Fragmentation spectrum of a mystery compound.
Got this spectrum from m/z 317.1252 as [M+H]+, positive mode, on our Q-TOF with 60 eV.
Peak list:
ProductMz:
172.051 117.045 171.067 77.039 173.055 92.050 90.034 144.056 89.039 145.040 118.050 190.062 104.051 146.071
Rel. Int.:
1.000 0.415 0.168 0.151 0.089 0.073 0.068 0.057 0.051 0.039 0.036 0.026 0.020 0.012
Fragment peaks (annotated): 172.051 C9H6N3O+, 171.067 C9H7N4+, 77.039 C6H5+
Which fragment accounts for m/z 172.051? C9H6N3O+
What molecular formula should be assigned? C15H16N4O4
Report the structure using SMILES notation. O=C(O)CC1COCCN1C(=O)c1ncn(-c2ccccc2)n1
